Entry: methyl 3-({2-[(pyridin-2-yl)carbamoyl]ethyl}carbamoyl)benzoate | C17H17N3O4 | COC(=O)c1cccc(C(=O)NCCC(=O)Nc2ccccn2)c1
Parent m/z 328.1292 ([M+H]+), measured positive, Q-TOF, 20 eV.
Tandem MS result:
78.034:3[C5H4N+] 95.061:100[C5H7N2+] 131.061:7[C8H7N2+] 149.072:96[C8H9N2O+] 163.040:51[C9H7O3+] 192.066:24[C10H10NO3+] 234.077:83[C12H12NO4+] 328.129:54[C17H18N3O4+]
CCS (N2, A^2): 181.5
